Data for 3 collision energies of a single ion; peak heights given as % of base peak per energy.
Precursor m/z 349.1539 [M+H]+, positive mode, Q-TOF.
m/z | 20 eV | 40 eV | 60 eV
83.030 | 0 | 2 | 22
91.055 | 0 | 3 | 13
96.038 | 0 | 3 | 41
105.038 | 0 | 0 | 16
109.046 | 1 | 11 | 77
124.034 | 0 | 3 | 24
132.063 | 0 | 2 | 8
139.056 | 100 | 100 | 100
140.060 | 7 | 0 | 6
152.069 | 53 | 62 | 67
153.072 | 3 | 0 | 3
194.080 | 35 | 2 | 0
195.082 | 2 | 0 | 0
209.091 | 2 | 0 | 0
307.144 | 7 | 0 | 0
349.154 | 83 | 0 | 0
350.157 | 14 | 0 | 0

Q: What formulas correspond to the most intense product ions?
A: 194.080 C8H11F3NO+; 152.069 C6H9F3N+; 105.038 C4H5F2N+; 91.055 C7H7+; 83.030 C5H4F+
Q: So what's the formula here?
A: C16H20F4N2O2
Q: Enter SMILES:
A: COc1cccc(CNC2CCC(C(F)(F)F)N(C(C)=O)C2)c1F
Q: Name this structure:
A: 1-(5-{[(2-fluoro-3-methoxyphenyl)methyl]amino}-2-(trifluoromethyl)piperidin-1-yl)ethan-1-one
